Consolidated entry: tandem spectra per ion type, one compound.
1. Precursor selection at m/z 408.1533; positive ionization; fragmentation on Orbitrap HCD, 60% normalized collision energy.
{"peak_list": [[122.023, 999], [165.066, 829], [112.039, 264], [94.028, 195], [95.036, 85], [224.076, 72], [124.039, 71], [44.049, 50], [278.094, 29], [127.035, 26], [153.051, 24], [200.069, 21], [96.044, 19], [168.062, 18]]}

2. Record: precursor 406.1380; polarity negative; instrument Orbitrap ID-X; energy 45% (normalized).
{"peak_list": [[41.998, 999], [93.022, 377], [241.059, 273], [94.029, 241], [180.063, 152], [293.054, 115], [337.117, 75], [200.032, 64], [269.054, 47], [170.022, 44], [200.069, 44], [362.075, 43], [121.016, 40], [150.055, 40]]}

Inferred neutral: 407.1460 from 408.1533 as [M+H]+; 407.1453 from 406.1380 as [M-H]-
FORMULA: C20H20F3N3O3
FRAGMENTS: from the [M-H]- precursor, 241.059 C11H8F3N2O-, 180.063 C10H8F2N-, 94.029 C5H4NO-, 93.022 C5H3NO-, 41.998 CNO-
SMILES: FC(F)(F)c1ccc(C2C(=O)NCCN2C(=O)c2cncc(OC(C)C)c2)cc1
